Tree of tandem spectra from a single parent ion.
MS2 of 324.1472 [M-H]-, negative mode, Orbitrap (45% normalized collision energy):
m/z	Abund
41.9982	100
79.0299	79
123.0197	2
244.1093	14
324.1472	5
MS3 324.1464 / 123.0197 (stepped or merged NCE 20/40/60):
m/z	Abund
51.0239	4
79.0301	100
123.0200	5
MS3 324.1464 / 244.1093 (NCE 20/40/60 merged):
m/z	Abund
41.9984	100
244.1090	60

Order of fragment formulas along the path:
C17H18N5O2-, minus C4H4N2 gives C13H14N3O2-
Formula	C17H19N5O2
Smiles	NC(=O)c1ccc(N2CCCCC2)c(NC(=O)c2ccnnc2)c1
